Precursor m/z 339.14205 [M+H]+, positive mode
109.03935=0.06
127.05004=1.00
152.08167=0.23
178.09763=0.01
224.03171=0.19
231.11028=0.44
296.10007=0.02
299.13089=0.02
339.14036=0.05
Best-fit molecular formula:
C16H17F3N4O
Top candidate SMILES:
Cc1ncc(C(=O)N2CCN(c3cccc(C(F)(F)F)c3)CC2)[nH]1
Compound:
1-(2-methyl-1H-imidazole-4-carbonyl)-4-[3-(trifluoromethyl)phenyl]piperazine
Which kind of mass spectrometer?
Orbitrap ID-X
CE:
30% (normalized)
